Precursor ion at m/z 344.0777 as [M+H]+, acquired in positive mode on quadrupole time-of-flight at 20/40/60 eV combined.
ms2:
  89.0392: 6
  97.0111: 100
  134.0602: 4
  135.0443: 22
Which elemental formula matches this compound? C18H17NO2S2. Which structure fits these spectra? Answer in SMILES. O=C(c1cccc(CO)c1)N(Cc1cccs1)Cc1cccs1.
